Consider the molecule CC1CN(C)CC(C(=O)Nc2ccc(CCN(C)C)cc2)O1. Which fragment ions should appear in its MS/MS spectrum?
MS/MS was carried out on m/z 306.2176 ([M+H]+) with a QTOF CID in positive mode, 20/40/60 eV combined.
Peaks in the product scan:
86.098 14 C5H12N+
103.055 3 C8H7+
105.071 3 C8H9+
114.092 44 C6H12NO+
120.082 31 C8H10N+
261.161 76 C15H21N2O2+
306.219 100 C17H28N3O2+
Collision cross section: 186.1
